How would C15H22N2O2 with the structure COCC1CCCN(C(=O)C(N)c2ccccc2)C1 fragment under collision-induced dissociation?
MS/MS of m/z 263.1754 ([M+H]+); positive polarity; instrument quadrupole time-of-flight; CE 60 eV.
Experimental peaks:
**abundant (> 30 %)** 91.0542 [C7H7+]
**less abundant (5–30 %)** 77.0381 [C6H5+],79.0541 [C6H7+],96.0804 [C6H10N+],106.0648 [C7H8N+]
**low abundance (≤ 5 %)** 65.0386 [C5H5+],80.0489 [C5H6N+],98.0963 [C6H12N+],104.0495 [C7H6N+],118.0649 [C8H8N+],172.1119 [C12H14N+]
